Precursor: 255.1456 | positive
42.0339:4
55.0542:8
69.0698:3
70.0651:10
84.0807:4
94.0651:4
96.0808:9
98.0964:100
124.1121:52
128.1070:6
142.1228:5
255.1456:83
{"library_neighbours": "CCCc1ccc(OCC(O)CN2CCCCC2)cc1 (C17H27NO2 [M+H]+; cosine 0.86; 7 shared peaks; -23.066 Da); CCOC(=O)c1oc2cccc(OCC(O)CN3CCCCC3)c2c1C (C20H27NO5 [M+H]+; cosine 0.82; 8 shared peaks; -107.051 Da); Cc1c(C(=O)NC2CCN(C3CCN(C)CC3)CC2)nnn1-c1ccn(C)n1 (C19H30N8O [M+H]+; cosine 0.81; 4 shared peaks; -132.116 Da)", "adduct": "[M+H]+", "candidate_formulas": "C11H18N4O3 (+1.7 ppm), C9H20F2N4S (+2.6 ppm), C8H19FN4O4 (-2.8 ppm), C9H23N2O4P (-4.8 ppm)", "formula": "C11H18N4O3", "fragments": "142.1228 C8H16NO+, 128.1070 C7H14NO+, 124.1121 C8H14N+, 98.0964 C6H12N+, 96.0808 C6H10N+, 84.0807 C5H10N+, 70.0651 C4H8N+, 55.0542 C4H7+", "class": "Organic 1,3-dipolar compounds > Allyl-type 1,3-dipolar organic compounds > Organic nitro compounds", "groups": "alcohol, tertiary amine, nitro, piperidine, imidazole", "name": "Pimonidazole", "smiles": "O=[N+]([O-])c1nccn1CC(O)CN1CCCCC1", "instrument": "Orbitrap ID-X, MSn scans merged into one pseudo-MS2", "collision_energy": "stepped or merged NCE 20/40/45/60"}
